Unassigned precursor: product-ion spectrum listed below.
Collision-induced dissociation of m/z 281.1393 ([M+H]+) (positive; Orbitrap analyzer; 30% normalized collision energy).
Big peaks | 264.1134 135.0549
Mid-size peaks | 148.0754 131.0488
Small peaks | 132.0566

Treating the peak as [M+H]+ leaves a neutral of 281.1393 - 1.0073 = 280.1320 Da.
Even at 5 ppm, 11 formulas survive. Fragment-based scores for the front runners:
C8H17F5N4O -0.8 ppm, 32%
C8H20N6O3S +0.9 ppm, 32%
C16H16N4O -1.4 ppm, 100%
C8H18ClFN8 -2.4 ppm, 32%
C15H20O5 +3.4 ppm, 10%
The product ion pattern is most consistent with C16H16N4O (mass error -1.4 ppm, RDBE 11).
Fragments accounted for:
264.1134 C16H14N3O+, loss of ammonia (H3N)
148.0754 C9H10NO+, loss of C7H7N3
131.0488 C9H7O+, loss of C7H10N4
Which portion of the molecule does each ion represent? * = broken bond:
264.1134 *C(C)c1ccc(C(=O)Nc2ccnc3[nH]ccc23)cc1
148.0754 *C(=O)c1ccc(C(C)N)cc1
131.0488 *C(=O)c1ccc(C(*)C)cc1
Chemical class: Organoheterocyclic compounds / Pyrrolopyridines
The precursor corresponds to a C16H16N4O species with structure c1cc(C(=O)Nc2ccnc3[nH]ccc23)ccc1C(C)N.
